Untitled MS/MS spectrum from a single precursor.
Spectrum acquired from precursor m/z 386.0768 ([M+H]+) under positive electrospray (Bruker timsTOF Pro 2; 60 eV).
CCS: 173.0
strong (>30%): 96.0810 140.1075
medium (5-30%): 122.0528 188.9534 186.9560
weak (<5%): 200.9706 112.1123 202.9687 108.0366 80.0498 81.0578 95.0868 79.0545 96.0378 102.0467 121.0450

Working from [M+H]+: M = 386.0768 - 1.0073 = 385.0695 Da.
Allowing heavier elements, C17H21BrFNO3 fits at +1.7 ppm (RDBE 7).
Fragment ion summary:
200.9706 C8H7BrF+, loss of C9H15NO3
186.9560 C7H5BrF+, loss of C10H17NO3
140.1075 C8H14NO+, loss of C9H8BrFO2
122.0528 C8H7F+, loss of C9H15BrNO3
112.1123 C7H14N+, loss of C10H8BrFO3
96.0810 C6H10N+, loss of C11H12BrFO3
Bond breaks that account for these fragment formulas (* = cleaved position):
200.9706 *CCc1ccc(Br)cc1F
186.9560 *Cc1ccc(Br)cc1F
122.0528 *CCc1ccc(*)cc1F
112.1123 *CCC1CCCN(*)C1
Taken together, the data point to O=C(O)CCC1CCCN(C(=O)CCc2ccc(Br)cc2F)C1 (C17H21BrFNO3).
